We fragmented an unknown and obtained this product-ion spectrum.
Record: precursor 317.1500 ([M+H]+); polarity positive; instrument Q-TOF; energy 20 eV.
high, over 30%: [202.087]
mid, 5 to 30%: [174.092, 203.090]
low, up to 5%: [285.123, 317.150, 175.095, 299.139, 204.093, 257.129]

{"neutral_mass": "316.1423", "precursor_ion": "C17H21N2O4+", "formula": "C17H20N2O4", "groups": "ester; amide; lactam; methoxy; benzene ring", "smiles": "COC(=O)C1(NC(=O)CCC2Cc3ccccc3NC2=O)CC1"}
